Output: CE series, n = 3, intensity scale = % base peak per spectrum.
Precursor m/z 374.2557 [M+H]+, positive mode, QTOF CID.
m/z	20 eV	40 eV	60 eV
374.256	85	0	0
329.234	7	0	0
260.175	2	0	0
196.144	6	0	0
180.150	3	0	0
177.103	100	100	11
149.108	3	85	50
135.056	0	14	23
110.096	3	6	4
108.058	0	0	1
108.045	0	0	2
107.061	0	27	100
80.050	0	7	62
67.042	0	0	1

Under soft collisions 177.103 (C10H13N2O+) leads; under hard collisions 107.061 (C6H7N2+) leads.
Fragments	177.103 C10H13N2O+, 149.108 C9H13N2+, 135.056 C7H7N2O+, 107.061 C6H7N2+, 80.050 C5H6N+
Formula	C20H31N5O2
Smiles	C1CC1c1c(C(=O)N2CCC(N3CCCC3C(N)=O)CC2)cnn1CCC
